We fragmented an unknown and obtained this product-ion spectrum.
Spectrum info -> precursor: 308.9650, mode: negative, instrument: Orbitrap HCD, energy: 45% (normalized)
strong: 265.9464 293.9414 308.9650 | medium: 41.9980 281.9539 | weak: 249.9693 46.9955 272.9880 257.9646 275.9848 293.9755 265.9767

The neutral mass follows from [M-H]- as 308.9650 + 1.0073 = 309.9723 Da.
Candidates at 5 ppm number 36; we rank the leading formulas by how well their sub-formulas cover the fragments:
C12H8ClN2O2PS -3.2 ppm, 99%
C13H8Cl2N2OS -3.8 ppm, 99%
C8H7FN2O6S2 -2.2 ppm, 97%
Fragments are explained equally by C13H8Cl2N2OS and C12H8ClN2O2PS; identified formula C13H8Cl2N2OS (-3.8 ppm, RDBE 10).
Annotated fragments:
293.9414 C12H4Cl2N2OS-, loss of a methyl radical (CH3)
281.9539 C12H6Cl2NOS-, loss of hydrogen cyanide (CHN)
265.9464 C11H4Cl2N2S-, loss of C2H3O
41.9980 CNO-, loss of C12H7Cl2NS; cyanate
Rough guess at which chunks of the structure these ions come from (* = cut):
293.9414 *Sc1cc(-c2ccc(Cl)cc2Cl)[nH]c(=O)c1C#N
281.9539 *c1c(SC)cc(-c2ccc(Cl)cc2Cl)[nH]c1=O
Pretty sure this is CSc1cc(-c2ccc(Cl)cc2Cl)[nH]c(=O)c1C#N - formula checks out as C13H8Cl2N2OS.
